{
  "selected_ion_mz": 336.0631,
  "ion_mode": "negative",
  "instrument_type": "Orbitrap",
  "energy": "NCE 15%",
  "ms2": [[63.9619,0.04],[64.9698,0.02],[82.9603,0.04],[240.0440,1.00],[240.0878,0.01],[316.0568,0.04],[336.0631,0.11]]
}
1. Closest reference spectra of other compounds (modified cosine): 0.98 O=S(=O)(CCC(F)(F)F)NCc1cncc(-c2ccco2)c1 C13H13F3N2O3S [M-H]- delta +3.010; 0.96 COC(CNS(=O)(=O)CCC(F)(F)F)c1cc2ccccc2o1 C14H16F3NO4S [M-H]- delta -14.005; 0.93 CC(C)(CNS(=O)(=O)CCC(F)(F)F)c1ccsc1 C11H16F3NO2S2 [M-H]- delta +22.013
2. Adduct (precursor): [M-H]-
3. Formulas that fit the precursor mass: C17H17ClFNOS (+0.1 ppm), C10H16F4NO5P (+0.5 ppm), C12H14F3N3O3S (-1.2 ppm); 44 CHNOPSFCl formulas within 5 ppm
4. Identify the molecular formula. C12H14F3N3O3S
5. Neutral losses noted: FH (hydrogen fluoride) to 316.0568
6. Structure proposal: Cn1nccc1-c1ccc(CNS(=O)(=O)CCC(F)(F)F)o1
